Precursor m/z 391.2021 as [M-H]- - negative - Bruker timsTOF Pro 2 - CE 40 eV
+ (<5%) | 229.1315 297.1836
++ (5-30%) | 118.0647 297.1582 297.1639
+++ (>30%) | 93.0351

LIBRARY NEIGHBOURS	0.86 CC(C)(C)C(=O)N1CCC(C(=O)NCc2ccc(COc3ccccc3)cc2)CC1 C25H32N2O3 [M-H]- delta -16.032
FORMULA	C24H28N2O3
FRAGMENTS	297.1582 C18H21N2O2-; 118.0647 C8H8N-; 93.0351 C6H5O-
SMILES	O=C(NCc1ccc(COc2ccccc2)cc1)C1CCN(C(=O)C2CC2)CC1
